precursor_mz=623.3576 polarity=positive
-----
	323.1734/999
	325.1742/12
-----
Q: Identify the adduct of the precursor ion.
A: [2M+Na]+
Q: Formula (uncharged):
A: C18H24N2O2
Q: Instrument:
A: Bruker timsTOF Pro 2
Q: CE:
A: 60 eV
Q: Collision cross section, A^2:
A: 248.4
